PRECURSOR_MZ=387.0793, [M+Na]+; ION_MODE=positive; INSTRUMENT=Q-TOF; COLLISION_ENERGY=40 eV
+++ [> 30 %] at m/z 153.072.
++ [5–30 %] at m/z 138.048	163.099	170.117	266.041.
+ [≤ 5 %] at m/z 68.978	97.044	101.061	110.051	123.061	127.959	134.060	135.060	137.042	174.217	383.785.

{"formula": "C17H17FN2O4S", "smiles": "COc1ccc(C(C)NS(=O)(=O)Cc2noc3ccccc23)cc1F"}
